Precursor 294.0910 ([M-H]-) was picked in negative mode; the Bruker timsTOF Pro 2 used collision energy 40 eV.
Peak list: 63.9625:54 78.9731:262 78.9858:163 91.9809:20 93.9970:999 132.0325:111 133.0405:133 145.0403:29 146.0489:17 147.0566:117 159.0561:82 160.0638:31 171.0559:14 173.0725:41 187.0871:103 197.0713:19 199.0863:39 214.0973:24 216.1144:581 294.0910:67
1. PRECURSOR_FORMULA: C13H16N3O3S-
2. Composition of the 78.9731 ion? HNO2S-
3. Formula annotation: C13H17N3O3S
4. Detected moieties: sulfonamide, pyridine, piperidine, furan
5. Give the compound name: N-(1-{furo[3,2-c]pyridin-4-yl}piperidin-3-yl)methanesulfonamide
6. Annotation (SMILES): CS(=O)(=O)NC1CCCN(c2nccc3occc23)C1
